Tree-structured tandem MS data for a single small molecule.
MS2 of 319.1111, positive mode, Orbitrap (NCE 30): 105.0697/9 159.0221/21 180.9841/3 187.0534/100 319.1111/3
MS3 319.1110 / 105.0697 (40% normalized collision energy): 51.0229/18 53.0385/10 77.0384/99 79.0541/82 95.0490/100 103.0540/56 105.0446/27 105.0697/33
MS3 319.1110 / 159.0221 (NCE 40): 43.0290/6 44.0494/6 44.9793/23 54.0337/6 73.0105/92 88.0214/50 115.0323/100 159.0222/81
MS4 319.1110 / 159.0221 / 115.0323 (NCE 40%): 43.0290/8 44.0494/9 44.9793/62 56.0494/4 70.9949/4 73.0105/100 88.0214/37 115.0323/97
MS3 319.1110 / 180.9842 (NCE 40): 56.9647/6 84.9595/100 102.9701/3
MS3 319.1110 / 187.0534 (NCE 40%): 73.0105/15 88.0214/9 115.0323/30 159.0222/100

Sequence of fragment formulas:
C16H19N2O3S+, minus C8H10N2O3S gives C8H9+
C16H19N2O3S+, minus C11H12O gives C5H7N2O2S+, minus CO2 gives C4H7N2S+
C16H19N2O3S+, minus C9H8O gives C7H11N2O2S+
Q: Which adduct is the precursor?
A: [M+H]+
Q: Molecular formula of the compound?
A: C16H18N2O3S
Q: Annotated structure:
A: CCOC(=O)c1sc(NC(=O)CCc2ccccc2)nc1C
